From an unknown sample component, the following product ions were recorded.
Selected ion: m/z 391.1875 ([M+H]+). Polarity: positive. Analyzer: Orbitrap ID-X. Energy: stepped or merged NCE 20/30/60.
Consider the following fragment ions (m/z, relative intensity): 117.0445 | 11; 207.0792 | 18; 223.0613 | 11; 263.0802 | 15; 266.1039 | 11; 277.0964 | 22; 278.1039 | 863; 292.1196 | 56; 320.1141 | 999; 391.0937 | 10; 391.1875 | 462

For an [M+H]+ ion, the uncharged species has mass 391.1875 - 1.0073 = 390.1802 Da.
Taking C21H22N6O2 from the 56 candidates at 5 ppm (-0.5 ppm error, RDBE 14).
How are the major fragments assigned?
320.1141 C17H14N5O2+, loss of pyrrolidine (C4H9N)
292.1196 C16H14N5O+, loss of C5H9NO
278.1039 C15H12N5O+, loss of C6H11NO
Result: 3-[9-(4-METHOXYPHENYL)PYRAZOLO[1,5-A][1,2,4]TRIAZOLO[3,4-C]PYRAZIN-3-YL]-1-(1-PYRROLIDINYL)-1-PROPANONE | C21H22N6O2 | COc1ccc(-c2cc3c4nnc(CCC(=O)N5CCCC5)n4ccn3n2)cc1
